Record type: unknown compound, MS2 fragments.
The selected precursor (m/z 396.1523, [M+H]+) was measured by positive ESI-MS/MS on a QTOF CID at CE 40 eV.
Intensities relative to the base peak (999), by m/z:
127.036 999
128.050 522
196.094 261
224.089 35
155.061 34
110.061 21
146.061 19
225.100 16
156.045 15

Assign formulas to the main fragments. 224.089 C12H12F2NO+, 196.094 C11H12F2N+, 155.061 C10H7N2+, 128.050 C9H6N+, 127.036 C7H5F2+
What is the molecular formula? C22H19F2N3O2
Inferred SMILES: O=C(NC1CCCN(Cc2ccc(F)cc2F)C1=O)c1nccc2ccccc12
